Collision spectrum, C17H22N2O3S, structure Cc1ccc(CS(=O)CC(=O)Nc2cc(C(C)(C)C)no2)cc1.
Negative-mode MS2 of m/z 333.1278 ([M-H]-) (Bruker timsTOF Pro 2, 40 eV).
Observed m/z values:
MAJOR [>30%]: [138.080 / 139.087 / 228.057]
MODERATE [5-30%]: [108.082]
MINOR [<5%]: [83.025]
